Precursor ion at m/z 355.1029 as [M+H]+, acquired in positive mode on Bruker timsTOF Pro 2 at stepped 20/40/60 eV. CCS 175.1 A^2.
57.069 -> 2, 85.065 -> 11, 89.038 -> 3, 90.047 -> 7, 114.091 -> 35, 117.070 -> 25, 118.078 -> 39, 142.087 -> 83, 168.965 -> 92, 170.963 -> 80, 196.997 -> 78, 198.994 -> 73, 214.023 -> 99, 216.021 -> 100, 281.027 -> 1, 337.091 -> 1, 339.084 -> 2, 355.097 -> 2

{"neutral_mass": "354.0943", "formula": "C16H23BrN2O2", "groups": "amide, benzene ring, aryl bromide", "smiles": "CC(Cc1ccc(Br)cc1)NC(=O)CNC(=O)C(C)(C)C"}
